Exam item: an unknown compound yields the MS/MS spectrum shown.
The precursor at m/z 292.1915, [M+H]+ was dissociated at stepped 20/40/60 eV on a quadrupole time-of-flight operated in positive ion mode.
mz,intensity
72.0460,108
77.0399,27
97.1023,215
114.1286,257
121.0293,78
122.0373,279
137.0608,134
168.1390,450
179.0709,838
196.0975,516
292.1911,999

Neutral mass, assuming [M+H]+: 292.1915 - 1.0073 = 291.1842 Da.
Q: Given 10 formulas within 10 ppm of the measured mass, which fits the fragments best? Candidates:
C17H25NO3 +2.7 ppm, 95%
C12H26ClN5O +5.6 ppm, 95%
C11H26N5O2P +6.2 ppm, 89%
Result: C17H25NO3 (+2.7 ppm, RDBE 6). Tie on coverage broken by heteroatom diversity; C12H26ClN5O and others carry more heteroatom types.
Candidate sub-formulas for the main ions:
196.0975 C10H14NO3+, loss of C7H12
179.0709 C10H11O3+, loss of C7H15N
168.1390 C10H18NO+, loss of C7H8O2
137.0608 C8H9O2+, loss of C9H17NO
122.0373 C7H6O2+, loss of C10H20NO
121.0293 C7H5O2+, loss of C10H21NO
114.1286 C7H16N+, loss of C10H10O3
97.1023 C7H13+, loss of C10H13NO3
72.0460 C3H6NO+, loss of C14H20O2
With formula C17H25NO3, the structure that explains the spectrum is C(CC(=O)NC1CCCCC1C)Oc1ccccc1OC.
